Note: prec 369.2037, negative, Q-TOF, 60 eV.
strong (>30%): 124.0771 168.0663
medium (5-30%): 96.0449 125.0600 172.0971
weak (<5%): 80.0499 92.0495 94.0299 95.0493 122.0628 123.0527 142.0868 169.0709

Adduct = [M-H]-
Formula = C18H30N2O6
Smiles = CCOC(=O)C1(COC)CCN(C(=O)NC2CCC(C(=O)O)CC2)CC1
Name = 4-{[4-(ethoxycarbonyl)-4-(methoxymethyl)piperidine-1-carbonyl]amino}cyclohexane-1-carboxylic acid
